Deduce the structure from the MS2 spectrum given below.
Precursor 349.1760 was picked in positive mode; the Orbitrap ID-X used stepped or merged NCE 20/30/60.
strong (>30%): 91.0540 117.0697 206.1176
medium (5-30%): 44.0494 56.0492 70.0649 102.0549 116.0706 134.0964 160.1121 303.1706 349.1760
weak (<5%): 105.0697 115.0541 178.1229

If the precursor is [M+H]+, then M = 349.1760 - 1.0073 = 348.1687 Da.
28 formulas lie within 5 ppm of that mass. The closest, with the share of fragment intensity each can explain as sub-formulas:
C18H24N2O5 +0.6 ppm, 100%
C16H26F2N2O2S +1.2 ppm, 100%
C12H25N6O4P +3.5 ppm, 94%
Fragment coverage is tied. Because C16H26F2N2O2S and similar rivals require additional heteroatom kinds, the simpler C18H24N2O5 is chosen (+0.6 ppm; RDBE 8).
Explained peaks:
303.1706 C17H23N2O3+, loss of formic acid (or H2O + CO) (CH2O2)
206.1176 C12H16NO2+, loss of C6H9NO3
160.1121 C11H14N+, loss of C7H11NO5
117.0697 C9H9+, loss of C9H16N2O5
116.0706 C5H10NO2+, loss of C13H15NO3
102.0549 C4H8NO2+, loss of C14H17NO3
91.0540 C7H7+, loss of C11H18N2O5; benzyl/tropylium
70.0649 C4H8N+, loss of C14H17NO5; pyrrolinium (proline/pyrrolidine immonium)
56.0492 C3H6N+, loss of C15H19NO5
Putative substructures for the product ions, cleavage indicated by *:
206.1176 *C(C)NC(CCc1ccccc1)C(=O)O
160.1121 *C(C)NC(*)CCc1ccccc1
117.0697 *C(*)CCc1ccccc1
116.0706 *N1CCCC1C(=O)O
Which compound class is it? Carboxylic acids and derivatives / Amino acids, peptides, and analogues
The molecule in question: Enalaprilat (C18H24N2O5), SMILES CC(NC(CCc1ccccc1)C(=O)O)C(=O)N1CCCC1C(=O)O.
